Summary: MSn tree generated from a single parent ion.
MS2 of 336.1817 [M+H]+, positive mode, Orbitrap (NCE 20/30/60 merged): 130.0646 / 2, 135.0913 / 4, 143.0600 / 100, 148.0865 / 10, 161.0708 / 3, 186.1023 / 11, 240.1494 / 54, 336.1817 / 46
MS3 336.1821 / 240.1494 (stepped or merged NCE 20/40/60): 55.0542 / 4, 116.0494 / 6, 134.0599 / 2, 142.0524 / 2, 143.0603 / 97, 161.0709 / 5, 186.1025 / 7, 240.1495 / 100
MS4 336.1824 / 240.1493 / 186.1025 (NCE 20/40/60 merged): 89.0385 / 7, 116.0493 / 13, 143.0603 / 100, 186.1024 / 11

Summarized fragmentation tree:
C19H22N5O+, minus C4H4N2O gives C15H18N3+, minus C4H6 gives C11H12N3+
Candidate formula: C19H21N5O
Structure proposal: c1cnc(OCC2CCCN(Cc3ccc4nccnc4c3)C2)cn1
